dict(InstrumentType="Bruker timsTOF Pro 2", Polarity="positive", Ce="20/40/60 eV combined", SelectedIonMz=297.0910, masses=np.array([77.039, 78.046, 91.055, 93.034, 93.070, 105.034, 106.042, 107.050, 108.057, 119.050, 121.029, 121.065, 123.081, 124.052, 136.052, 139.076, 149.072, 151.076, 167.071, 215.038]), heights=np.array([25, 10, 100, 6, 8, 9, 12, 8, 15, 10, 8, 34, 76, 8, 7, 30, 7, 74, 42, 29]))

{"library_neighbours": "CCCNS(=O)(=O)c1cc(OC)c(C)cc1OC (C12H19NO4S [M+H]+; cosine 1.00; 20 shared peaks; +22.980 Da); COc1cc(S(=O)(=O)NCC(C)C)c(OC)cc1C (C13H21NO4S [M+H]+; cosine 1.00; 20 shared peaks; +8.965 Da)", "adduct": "[M+H]+", "candidate_formulas": "C13H16N2O4S (+2.2 ppm), C18H13FO3 (-3.9 ppm), C9H15F2N4O3P (-4.3 ppm), C10H14F2N2O6 (+5.8 ppm); 48 CHNOPSFCl formulas within 10 ppm", "formula": "C13H16N2O4S", "precursor_ion": "C13H17N2O4S+", "rdbe": "7", "groups": "methoxy; benzene ring; pyrazole", "smiles": "COc1cc(S(=O)(=O)n2ccc(C)n2)c(OC)cc1C"}
